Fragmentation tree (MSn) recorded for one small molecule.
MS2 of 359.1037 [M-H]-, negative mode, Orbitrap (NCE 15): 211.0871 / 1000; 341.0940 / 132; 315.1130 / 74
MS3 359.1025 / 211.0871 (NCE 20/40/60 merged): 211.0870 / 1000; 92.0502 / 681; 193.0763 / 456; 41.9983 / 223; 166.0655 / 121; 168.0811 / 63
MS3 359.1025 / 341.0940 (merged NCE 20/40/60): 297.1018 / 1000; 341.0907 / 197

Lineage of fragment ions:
C21H15N2O4-, minus C8H4O3 gives C13H11N2O-
C21H15N2O4-, minus H2O gives C21H13N2O3-
Formula:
C21H16N2O4
Annotated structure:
O=C(Nc1ccccc1)c1ccccc1NC(=O)c1ccccc1C(=O)O
